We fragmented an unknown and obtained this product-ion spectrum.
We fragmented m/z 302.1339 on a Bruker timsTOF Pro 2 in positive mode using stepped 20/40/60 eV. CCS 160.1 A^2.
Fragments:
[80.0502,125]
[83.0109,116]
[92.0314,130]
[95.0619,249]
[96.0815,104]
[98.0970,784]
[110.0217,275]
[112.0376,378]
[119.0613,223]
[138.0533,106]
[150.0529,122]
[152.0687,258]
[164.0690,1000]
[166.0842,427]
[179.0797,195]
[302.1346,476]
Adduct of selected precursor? [M+H]+. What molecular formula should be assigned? C11H14F3N7. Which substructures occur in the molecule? tertiary amine; aniline nitrogen; pyrrolidine; trifluoromethyl. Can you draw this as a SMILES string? FC(F)(F)CN1CCC(CNc2ccc3nnnn3n2)C1.
